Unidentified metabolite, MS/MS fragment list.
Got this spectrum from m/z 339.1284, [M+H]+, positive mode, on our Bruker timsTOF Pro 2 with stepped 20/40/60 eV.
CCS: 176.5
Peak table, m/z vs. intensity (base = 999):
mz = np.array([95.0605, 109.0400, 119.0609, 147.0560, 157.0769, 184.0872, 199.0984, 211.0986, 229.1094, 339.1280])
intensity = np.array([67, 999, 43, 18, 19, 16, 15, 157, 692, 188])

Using [M+H]+, the arithmetic 339.1284 - 1.0073 gives 338.1211 Da for M.
Mass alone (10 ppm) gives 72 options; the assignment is C18H18N4OS, error +2.9 ppm, RDBE 12.
Product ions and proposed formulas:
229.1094 C12H13N4O+, loss of C6H6S
211.0986 C12H11N4+, loss of C6H8OS
119.0609 C7H7N2+, loss of C11H12N2OS
109.0400 C5H5N2O+, loss of C13H14N2S
Matched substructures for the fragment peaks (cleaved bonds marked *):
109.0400 *C(=O)c1ccnn1C
Result: 1-methyl-N-(2-{4H,5H,6H,7H-thieno[3,2-c]pyridin-5-yl}phenyl)-1H-pyrazole-5-carboxamide | C18H18N4OS | Cn1nccc1C(=O)Nc1ccccc1N1CCc2sccc2C1
